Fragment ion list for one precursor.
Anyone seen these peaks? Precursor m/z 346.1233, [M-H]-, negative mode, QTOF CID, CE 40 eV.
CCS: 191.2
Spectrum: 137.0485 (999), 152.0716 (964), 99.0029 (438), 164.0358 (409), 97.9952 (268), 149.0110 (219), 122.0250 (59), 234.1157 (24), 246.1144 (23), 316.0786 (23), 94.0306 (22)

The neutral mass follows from [M-H]- as 346.1233 + 1.0073 = 347.1306 Da.
Accurate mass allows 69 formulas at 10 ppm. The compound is C17H21N3O3S (+0.6 ppm, 9 rings plus double bonds).
Given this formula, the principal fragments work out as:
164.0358 C8H6NO3-, loss of C9H14N2S
152.0716 C8H10NO2-, loss of C9H10N2OS
137.0485 C7H7NO2-, loss of C10H13N2OS
99.0029 C3H3N2S-, loss of C14H17NO3
97.9952 C3H2N2S-, loss of C14H18NO3
Annotated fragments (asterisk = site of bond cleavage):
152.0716 *Nc1cc(OC)cc(OC)c1
99.0029 *N(*)c1nccs1
97.9952 *N(*)c1nccs1
Everything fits COc1cc(NC(=O)C2CCN(c3nccs3)CC2)cc(OC)c1, a C17H21N3O3S molecule.
